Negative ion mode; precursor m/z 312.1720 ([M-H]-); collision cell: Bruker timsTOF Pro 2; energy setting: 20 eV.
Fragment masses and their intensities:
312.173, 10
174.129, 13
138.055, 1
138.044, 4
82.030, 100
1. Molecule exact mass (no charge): 313.1790
2. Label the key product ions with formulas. 174.129 C12H16N-; 138.044 C6H6N2O2-; 82.030 C4H4NO-
3. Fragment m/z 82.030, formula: C4H4NO-
4. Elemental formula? C18H23N3O2
5. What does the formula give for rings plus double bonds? 9
6. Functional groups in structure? amide; pyridine
7. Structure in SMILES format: Cc1cc(CNC(=O)C(c2cccnc2)C2CCCCC2)no1
